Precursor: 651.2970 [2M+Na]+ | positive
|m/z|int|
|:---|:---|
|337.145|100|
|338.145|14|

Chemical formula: C17H19FN4O
MS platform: Bruker timsTOF Pro 2
Which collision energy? 20 eV
CCS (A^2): 237.8
